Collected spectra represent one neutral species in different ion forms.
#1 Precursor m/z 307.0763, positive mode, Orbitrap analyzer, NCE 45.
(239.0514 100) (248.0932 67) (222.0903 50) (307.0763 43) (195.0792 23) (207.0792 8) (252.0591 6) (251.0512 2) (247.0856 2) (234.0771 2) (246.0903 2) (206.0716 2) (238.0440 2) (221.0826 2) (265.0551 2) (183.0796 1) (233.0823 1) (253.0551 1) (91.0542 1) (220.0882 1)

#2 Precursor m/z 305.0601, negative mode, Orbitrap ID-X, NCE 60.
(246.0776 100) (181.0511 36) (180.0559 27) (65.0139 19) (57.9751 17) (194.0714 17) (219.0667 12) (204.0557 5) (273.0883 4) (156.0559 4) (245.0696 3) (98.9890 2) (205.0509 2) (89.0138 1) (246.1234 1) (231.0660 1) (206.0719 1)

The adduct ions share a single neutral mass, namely 306.0690 from 307.0763 as [M+H]+, 306.0674 from 305.0601 as [M-H]-.
Formula: C15H10N6S
Fragments: from the [M-H]- precursor, 204.0557 C13H6N3-; 194.0714 C12H8N3-
Smiles: Cc1cc(Sc2ncn[nH]2)n2c(nc3ccccc32)c1C#N
Name: 3-methyl-1-(1H-1,2,4-triazol-5-ylsulfanyl)pyrido[1,2-a]benzimidazole-4-carbonitrile
